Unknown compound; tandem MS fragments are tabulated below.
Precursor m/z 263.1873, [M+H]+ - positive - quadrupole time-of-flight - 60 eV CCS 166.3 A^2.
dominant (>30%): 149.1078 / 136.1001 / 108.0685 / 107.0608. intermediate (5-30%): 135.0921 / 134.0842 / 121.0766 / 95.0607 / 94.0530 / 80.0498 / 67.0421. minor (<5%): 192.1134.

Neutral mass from [M+H]+: 263.1873 - 1.0073 = 262.1800 Da.
7 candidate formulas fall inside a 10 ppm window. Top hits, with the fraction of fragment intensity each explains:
C11H23FN4O2 -1.8 ppm, 2%
C14H22N4O +2.5 ppm, 100%
C12H27N2O2P -3.8 ppm, 2%
C7H19FN10 +8.4 ppm, 69%
The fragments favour C14H22N4O (+2.5 ppm; RDBE 6).
Observed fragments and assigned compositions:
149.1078 C9H13N2+, loss of C5H10N2O
136.1001 C8H12N2+, loss of C6H11N2O
134.0842 C8H10N2+, loss of C6H13N2O
121.0766 C7H9N2+, loss of C7H14N2O
108.0685 C6H8N2+, loss of C8H15N2O
107.0608 C6H7N2+, loss of C8H16N2O
95.0607 C5H7N2+, loss of C9H16N2O
94.0530 C5H6N2+, loss of C9H17N2O
80.0498 C5H6N+, loss of C9H17N3O
Formula C14H22N4O - structure O=C(NCCc1cn2c(n1)CCCC2)NCC1CC1.
